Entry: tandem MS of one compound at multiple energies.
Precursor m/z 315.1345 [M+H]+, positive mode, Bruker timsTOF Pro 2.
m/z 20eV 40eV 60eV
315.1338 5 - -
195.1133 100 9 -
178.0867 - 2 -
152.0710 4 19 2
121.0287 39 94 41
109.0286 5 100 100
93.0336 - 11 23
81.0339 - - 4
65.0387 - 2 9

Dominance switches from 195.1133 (C10H15N2O2+) to 109.0286 (C6H5O2+) across the collision energy range.
formula	C17H18N2O4
smiles	C1CN(C(=O)c2ccccc2O)CCN1C(=O)c1occc1C
